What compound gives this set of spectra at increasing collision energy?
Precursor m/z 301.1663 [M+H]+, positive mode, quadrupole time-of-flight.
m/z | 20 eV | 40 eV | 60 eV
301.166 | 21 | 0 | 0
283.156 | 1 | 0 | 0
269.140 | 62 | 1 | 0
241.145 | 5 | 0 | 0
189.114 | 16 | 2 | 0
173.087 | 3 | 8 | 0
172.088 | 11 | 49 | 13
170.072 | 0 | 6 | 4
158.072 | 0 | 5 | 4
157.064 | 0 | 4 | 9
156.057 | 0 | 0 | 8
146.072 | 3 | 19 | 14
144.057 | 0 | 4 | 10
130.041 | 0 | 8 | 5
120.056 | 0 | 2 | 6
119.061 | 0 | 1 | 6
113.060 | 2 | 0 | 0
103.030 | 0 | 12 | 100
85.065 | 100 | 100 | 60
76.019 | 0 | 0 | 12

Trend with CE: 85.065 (C5H9O+) dominant early, 103.030 (C6H3N2+) dominant late.
FORMULA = C16H20N4O2
NAME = 6-[4-(1-methoxycyclobutanecarbonyl)piperazin-1-yl]pyridine-2-carbonitrile
SMILES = COC1(C(=O)N2CCN(c3cccc(C#N)n3)CC2)CCC1
